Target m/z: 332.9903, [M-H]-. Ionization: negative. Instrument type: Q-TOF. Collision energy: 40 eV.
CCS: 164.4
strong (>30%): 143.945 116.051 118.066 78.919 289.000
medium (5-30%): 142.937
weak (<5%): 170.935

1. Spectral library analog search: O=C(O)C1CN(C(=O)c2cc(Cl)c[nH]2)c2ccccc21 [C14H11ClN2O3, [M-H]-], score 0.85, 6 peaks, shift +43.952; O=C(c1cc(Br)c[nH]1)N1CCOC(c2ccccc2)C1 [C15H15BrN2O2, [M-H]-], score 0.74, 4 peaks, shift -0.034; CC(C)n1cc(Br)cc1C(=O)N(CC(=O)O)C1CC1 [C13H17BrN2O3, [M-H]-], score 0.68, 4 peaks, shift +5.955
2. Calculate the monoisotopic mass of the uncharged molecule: 333.9953
3. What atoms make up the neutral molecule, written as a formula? C14H11BrN2O3
4. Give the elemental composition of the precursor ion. C14H10BrN2O3-
5. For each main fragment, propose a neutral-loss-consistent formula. 289.000 C13H10BrN2O-; 143.945 C4H3BrN-; 118.066 C8H8N-; 116.051 C8H6N-; 78.919 Br-
6. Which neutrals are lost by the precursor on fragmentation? CO2 (carbon dioxide) to 289.000
7. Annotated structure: O=C(O)C1CN(C(=O)c2cc(Br)c[nH]2)c2ccccc21
